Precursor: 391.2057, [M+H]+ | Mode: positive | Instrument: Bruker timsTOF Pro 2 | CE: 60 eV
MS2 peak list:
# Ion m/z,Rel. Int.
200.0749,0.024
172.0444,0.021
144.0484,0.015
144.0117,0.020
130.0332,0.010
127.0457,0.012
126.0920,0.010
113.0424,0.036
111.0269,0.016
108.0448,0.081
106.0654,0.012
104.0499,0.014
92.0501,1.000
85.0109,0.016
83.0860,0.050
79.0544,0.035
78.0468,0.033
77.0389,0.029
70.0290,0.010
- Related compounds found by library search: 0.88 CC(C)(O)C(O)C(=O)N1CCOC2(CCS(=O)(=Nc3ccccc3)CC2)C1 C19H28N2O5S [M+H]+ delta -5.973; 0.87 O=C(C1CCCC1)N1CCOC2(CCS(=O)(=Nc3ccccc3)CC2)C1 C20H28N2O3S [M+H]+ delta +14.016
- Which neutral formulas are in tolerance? C21H30N2O3S (+1.8 ppm), C20H32ClFO4 (+2.8 ppm), C11H28F2N8O3S (+2.8 ppm), C15H32F2N2O5S (-4.0 ppm), C10H28ClFN10O3 (-8.8 ppm); 79 CHNOPSFCl formulas within 10 ppm
- Candidate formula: C21H30N2O3S
- Which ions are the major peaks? 108.0448 C6H6NO+; 92.0501 C6H6N+; 83.0860 C6H11+; 79.0544 C6H7+; 78.0468 C6H6+
- Annotated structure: O1CCN(C(=O)C(C)(C)C(=C)C)CC12CCS(=O)(=Nc1ccccc1)CC2
- Structure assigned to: 9-(phenylimino)-4-(2,2,3-trimethylbut-3-enoyl)-1-oxa-9lambda6-thia-4-azaspiro[5.5]undecan-9-one
